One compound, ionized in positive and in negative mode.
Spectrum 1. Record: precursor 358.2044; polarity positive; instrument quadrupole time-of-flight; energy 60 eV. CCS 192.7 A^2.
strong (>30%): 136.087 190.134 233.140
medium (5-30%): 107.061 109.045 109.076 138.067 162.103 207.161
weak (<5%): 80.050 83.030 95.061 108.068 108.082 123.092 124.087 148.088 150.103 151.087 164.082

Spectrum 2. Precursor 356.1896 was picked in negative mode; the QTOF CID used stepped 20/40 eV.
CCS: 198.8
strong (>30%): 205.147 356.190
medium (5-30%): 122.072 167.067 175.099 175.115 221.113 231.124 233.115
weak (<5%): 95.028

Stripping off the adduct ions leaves 357.1971 from 358.2044 as [M+H]+, 357.1969 from 356.1896 as [M-H]-.
Provide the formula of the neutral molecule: C19H24FN5O. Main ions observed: from the [M-H]- precursor, 231.124 C12H15N4O-; 175.099 C9H11N4-; 122.072 C6H8N3-. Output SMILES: Cc1cc(N2CCC(NC(=O)NCc3ccc(F)cc3)CC2)nc(C)n1.
